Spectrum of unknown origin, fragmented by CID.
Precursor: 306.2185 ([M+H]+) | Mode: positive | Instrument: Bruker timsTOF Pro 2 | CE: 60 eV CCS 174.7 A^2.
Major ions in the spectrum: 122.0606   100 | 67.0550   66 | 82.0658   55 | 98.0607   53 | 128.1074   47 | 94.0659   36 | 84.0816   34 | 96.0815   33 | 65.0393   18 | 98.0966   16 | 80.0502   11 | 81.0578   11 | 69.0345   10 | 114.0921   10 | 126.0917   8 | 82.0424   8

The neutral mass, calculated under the [M+H]+ assumption, is 306.2185 - 1.0073 = 305.2112 Da.
Candidates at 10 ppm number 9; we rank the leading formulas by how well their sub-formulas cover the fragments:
C17H27N3O2 +2.9 ppm, 100%
C10H24FN9O +8.0 ppm, 81%
C12H28ClN7 +5.7 ppm, 72%
C14H28FN3O3 -0.8 ppm, 68%
In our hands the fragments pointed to C17H27N3O2: +2.9 ppm, RDBE 6.
Assign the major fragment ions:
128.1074 C7H14NO+, loss of C10H14N2O
122.0606 C7H8NO+, loss of C10H20N2O
98.0607 C5H8NO+, loss of C12H20N2O
96.0815 C6H10N+, loss of C11H18N2O2
94.0659 C6H8N+, loss of C11H20N2O2
84.0816 C5H10N+, loss of C12H18N2O2
82.0658 C5H8N+, loss of C12H20N2O2
67.0550 C5H7+, loss of C12H21N3O2
65.0393 C5H5+, loss of C12H23N3O2
Spectrum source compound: COC1CC(CN2CCCC2)N(Cc2ncc(C3CC3)o2)C1, C17H27N3O2.
